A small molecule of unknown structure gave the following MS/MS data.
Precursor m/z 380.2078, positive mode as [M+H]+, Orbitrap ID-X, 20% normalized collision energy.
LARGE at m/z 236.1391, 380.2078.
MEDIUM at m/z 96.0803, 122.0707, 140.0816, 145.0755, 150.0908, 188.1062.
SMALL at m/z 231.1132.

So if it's [M+H]+, the molecule itself is 380.2078 - 1.0073 = 379.2005 Da.
Note: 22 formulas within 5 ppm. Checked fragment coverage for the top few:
C21H25N5O2 -0.8 ppm, 94%
C12H27FN9O2P -1.1 ppm, 84%
C16H26ClN9 +1.5 ppm, 28%
C13H27ClFN9O -1.6 ppm, 79%
C18H26FN5O3 -3.8 ppm, 94%
Fragment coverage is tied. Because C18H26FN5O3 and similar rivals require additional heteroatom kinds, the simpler C21H25N5O2 is chosen (-0.8 ppm; RDBE 12).
Fragment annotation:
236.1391 C12H18N3O2+, loss of C9H8N2
150.0908 C9H12NO+, loss of C12H14N4O
145.0755 C9H9N2+, loss of C12H17N3O2
122.0707 C6H8N3+, loss of C15H18N2O2
96.0803 C6H10N+, loss of C15H16N4O2
Formula C21H25N5O2 - structure Cc1cc(CC(=O)NC2CC(Cn3ccnc3-c3ccccc3)CC2O)n[nH]1.
Stereoisomers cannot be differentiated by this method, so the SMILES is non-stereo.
